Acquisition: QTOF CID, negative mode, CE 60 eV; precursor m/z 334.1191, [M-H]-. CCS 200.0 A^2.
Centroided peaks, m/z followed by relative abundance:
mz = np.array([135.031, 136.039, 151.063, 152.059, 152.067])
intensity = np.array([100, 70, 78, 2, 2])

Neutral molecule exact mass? 335.1261
Determine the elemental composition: C14H18ClN7O
What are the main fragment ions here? 151.063 C6H7N4O-, 135.031 C5H3N4O-
Candidate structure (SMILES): CC(C)c1nnc(NC(=O)c2nc(N3CCCC3)ncc2Cl)[nH]1
Identify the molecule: 5-chloro-N-[5-(propan-2-yl)-4H-1,2,4-triazol-3-yl]-2-(pyrrolidin-1-yl)pyrimidine-4-carboxamide
